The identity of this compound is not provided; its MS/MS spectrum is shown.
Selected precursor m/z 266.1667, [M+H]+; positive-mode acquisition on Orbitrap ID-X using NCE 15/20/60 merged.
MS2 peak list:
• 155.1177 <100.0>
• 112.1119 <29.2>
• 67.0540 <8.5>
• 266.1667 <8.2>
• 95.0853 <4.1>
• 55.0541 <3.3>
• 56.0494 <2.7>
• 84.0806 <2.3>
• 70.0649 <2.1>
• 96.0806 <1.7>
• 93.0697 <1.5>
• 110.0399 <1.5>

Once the [M+H]+ adduct is accounted for, M = 266.1667 - 1.0073 = 265.1594 Da.
Of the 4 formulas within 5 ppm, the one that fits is C14H20FN3O (+1.4 ppm, RDBE 6).
Breaking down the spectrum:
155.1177 C8H15N2O+, loss of C6H6FN
112.1119 C7H14N+, loss of C7H7FN2O
95.0853 C7H11+, loss of C7H10FN3O
67.0540 C5H7+, loss of C9H14FN3O
55.0541 C4H7+, loss of C10H14FN3O
Structure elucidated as NCCC1CCN(C(=O)Nc2cccc(F)c2)CC1; its formula is C14H20FN3O.
